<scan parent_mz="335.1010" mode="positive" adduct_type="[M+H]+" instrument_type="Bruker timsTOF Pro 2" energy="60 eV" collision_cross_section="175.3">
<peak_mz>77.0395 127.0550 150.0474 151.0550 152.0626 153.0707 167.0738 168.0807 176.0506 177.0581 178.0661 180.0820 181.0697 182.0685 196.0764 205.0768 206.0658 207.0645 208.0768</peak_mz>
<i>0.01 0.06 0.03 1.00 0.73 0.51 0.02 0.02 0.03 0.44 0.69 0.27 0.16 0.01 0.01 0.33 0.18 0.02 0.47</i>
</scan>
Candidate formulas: C13H19ClN2O6 (+1.7 ppm), C9H20F2N4O3S2 (-2.3 ppm), C17H13F3N2O2 (+2.4 ppm), C15H24ClO2PS (+4.2 ppm), C11H15F5N2O4 (-4.4 ppm); 92 CHNOPSFCl formulas within 10 ppm. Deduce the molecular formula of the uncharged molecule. C17H13F3N2O2. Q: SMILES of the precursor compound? O=c1[nH]c(COCC(F)(F)F)nc2ccc(-c3ccccc3)cc12. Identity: 6-phenyl-2-[(2,2,2-trifluoroethoxy)methyl]-3,4-dihydroquinazolin-4-one.
